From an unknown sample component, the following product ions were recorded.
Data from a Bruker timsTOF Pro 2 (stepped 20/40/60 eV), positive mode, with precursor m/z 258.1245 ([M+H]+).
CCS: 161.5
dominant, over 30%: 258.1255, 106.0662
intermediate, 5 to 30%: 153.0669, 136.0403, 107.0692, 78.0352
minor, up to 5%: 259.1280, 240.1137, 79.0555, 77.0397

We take [M+H]+, so the intact neutral weighs 258.1245 - 1.0073 = 257.1172 Da.
Candidates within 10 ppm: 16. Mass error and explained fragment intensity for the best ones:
C11H16FN3O3 -1.3 ppm, 97%
C14H15N3O2 +3.1 ppm, 97%
C12H20NO3P -3.3 ppm, 97%
Result: C14H15N3O2 (+3.1 ppm, RDBE 9). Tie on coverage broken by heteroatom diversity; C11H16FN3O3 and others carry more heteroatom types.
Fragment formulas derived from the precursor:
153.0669 C7H9N2O2+, loss of C7H7N
136.0403 C7H6NO2+, loss of C7H10N2
106.0662 C7H8N+, loss of C7H8N2O2
78.0352 C5H4N+, loss of C9H12N2O2
The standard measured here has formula C14H15N3O2 and structure CC(NC(=O)c1cc(C2CC2)on1)c1ccccn1.
